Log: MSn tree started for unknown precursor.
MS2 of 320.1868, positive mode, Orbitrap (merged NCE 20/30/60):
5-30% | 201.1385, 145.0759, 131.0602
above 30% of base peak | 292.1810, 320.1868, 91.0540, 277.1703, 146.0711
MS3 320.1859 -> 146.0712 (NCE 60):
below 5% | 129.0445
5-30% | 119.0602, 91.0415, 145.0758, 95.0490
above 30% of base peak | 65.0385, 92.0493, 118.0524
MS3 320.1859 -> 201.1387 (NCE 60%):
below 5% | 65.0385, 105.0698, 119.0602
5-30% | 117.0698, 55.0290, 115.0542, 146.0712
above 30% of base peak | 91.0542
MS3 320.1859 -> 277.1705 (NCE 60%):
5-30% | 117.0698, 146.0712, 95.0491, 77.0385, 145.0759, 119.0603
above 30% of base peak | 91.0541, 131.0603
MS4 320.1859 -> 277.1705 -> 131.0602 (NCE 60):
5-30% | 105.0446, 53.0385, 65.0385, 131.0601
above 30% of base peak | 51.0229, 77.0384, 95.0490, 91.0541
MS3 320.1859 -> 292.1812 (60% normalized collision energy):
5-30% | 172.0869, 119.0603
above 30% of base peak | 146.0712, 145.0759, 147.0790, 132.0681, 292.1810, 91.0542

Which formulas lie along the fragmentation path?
C19H22N5+ -(HN3)-> C19H21N2+
C19H22N5+ -(N2)-> C19H22N3+
Which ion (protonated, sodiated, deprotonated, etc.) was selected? [M+H]+. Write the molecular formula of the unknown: C19H21N5. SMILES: c1ccc(CC2CCN(c3nnnn3-c3ccccc3)CC2)cc1.
